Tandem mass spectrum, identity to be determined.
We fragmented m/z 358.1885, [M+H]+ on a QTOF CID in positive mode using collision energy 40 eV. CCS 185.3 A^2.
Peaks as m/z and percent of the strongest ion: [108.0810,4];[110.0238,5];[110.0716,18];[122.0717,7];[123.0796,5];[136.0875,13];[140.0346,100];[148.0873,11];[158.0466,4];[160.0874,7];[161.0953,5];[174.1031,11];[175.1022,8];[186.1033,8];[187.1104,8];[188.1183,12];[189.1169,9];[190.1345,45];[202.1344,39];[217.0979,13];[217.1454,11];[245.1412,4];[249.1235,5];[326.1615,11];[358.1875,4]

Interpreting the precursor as [M+H]+ gives M = 358.1885 - 1.0073, i.e. 357.1812 Da.
44 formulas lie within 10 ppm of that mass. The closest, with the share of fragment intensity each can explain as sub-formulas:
C15H24FN5O4 0.0 ppm, 91%
C18H23N5O3 +3.2 ppm, 95%
C16H25F2N5S +3.8 ppm, 90%
Scoring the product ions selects C18H23N5O3 (mass error +3.2 ppm, RDBE 10).
Going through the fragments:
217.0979 C12H13N2O2+, loss of C6H11N3O
202.1344 C12H16N3+, loss of C6H8N2O3
190.1345 C11H16N3+, loss of C7H8N2O3
188.1183 C11H14N3+, loss of C7H10N2O3
140.0346 C6H6NO3+, loss of C12H18N4
136.0875 C7H10N3+, loss of C11H14N2O3
110.0716 C5H8N3+, loss of C13H16N2O3
Bond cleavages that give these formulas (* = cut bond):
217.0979 *Cc1nc(C(=O)N2CC(*)C(C3CC3)C2)co1
202.1344 *CC(c1nc(C2CC2)n[nH]1)C(C*)C1CC1
140.0346 *C(=O)c1coc(COC)n1
136.0875 *CC(*)c1nc(C2CC2)n[nH]1
Output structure COCc1nc(C(=O)N2CC(c3nc(C4CC4)n[nH]3)C(C3CC3)C2)co1, formula C18H23N5O3.
Be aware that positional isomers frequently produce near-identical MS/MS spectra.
